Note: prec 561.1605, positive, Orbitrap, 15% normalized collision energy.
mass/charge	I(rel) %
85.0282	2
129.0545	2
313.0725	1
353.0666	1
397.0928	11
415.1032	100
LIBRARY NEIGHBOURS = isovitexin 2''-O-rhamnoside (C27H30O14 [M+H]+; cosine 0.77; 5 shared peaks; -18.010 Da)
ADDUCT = [M+H]+
FORMULA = C27H28O13
FRAGMENTS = 415.1032 C21H19O9+, 397.0928 C21H17O8+
CLASS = Phenylpropanoids and polyketides > Flavonoids > Flavonoid glycosides
NP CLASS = Shikimates and Phenylpropanoids > Flavonoids > Flavones
GROUPS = ketone; phenol; alcohol; glycoside; benzene ring
SMILES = CC1OC(c2c(O)cc3oc(-c4ccc(O)cc4)cc(=O)c3c2O)C(OC2OC(C)C(O)C(O)C2O)C(O)C1=O
NAME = Apimaysin
REPORTED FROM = Zea mays
